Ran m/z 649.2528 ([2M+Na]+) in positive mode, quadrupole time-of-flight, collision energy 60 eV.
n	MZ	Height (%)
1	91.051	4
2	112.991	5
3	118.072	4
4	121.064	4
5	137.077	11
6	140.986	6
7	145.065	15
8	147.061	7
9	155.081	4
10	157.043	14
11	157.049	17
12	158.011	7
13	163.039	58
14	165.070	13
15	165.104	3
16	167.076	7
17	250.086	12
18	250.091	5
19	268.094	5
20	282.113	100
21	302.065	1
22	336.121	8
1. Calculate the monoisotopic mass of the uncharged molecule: 313.1314
2. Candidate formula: C18H19NO4
3. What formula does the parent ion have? C36H38N2NaO8+
4. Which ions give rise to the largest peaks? 282.113 C17H16NO3+; 250.086 C16H12NO2+; 163.039 C9H7O3+
5. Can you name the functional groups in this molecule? ester, amide, methoxy, benzene ring
6. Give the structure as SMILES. c1ccc(C(C)OC)cc1NC(=O)c1cccc(C(=O)OC)c1
